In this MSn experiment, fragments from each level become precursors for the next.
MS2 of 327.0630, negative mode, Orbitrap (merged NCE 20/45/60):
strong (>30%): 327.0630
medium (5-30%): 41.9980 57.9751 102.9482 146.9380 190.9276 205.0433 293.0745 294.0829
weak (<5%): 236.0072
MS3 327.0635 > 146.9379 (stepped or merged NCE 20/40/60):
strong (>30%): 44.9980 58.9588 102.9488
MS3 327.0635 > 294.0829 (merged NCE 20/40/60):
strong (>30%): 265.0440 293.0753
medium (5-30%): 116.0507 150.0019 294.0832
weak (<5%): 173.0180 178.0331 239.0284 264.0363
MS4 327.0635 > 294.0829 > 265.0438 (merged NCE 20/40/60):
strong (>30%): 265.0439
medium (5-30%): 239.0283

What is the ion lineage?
C17H15N2OS2- -(HS)-> C17H14N2OS- -(C2H5)-> C15H9N2OS-
ADDUCT: [M-H]-
FORMULA: C17H16N2OS2
SMILES: O=c1[nH]c(SCc2ccccc2)nc2sc3c(c12)CCCC3
